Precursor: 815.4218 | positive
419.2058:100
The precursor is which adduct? [2M+Na]+
Predicted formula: C22H28N4O3
For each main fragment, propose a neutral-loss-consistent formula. 419.2058 C22H28N4NaO3+
Rings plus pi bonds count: 11
Which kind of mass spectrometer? Bruker timsTOF Pro 2
Collision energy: 40 eV
Collision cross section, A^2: 286.5
